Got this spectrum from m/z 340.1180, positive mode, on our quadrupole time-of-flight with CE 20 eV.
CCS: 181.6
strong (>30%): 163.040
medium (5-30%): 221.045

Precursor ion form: [M+H]+
Top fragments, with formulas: 221.045 C11H9O5+; 163.040 C9H7O3+
Peak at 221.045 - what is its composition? C11H9O5+
Neutral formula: C19H17NO5
Total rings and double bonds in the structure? 12
Groups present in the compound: ester, amide, benzene ring
Compound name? 2-(2,3-dihydro-1H-indol-1-yl)-2-oxoethyl 2,3-dihydro-1,4-benzodioxine-6-carboxylate
Structure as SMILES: O=C(OCC(=O)N1CCc2ccccc21)c1ccc2c(c1)OCCO2
